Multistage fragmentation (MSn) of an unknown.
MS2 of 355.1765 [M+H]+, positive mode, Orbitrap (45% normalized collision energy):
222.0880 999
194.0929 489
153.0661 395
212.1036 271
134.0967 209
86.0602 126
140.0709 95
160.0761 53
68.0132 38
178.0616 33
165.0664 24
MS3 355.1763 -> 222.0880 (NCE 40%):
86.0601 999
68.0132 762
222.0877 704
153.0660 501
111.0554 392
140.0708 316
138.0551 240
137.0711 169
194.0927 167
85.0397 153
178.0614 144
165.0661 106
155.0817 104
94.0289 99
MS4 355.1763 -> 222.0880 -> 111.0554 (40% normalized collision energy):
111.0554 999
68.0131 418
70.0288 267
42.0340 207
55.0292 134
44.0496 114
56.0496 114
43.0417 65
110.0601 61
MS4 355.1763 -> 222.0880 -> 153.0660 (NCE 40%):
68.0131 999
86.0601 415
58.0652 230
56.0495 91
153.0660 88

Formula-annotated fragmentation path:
C19H23N4O3+ -(C9H11N)-> C10H12N3O3+ -(C5H5NO2)-> C5H7N2O+
Question: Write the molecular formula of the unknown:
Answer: C19H22N4O3
Question: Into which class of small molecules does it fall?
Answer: Indoles and derivatives
Question: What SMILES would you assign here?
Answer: CC1Cc2ccccc2N1C(=O)Cc1nc(=O)cc(N2CCOCC2)[nH]1
